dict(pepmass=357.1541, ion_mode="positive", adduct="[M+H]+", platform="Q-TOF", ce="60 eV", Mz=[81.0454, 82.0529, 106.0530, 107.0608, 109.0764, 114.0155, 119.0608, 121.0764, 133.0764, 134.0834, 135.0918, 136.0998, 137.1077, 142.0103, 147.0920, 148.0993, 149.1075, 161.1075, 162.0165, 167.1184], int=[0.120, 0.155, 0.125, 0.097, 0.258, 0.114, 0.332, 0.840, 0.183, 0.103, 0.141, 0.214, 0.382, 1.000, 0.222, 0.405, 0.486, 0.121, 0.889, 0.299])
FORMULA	C16H19F3N4O2
SMILES	CCn1ccnc1C1OCCC1CNC(=O)c1c[nH]c(C(F)(F)F)c1
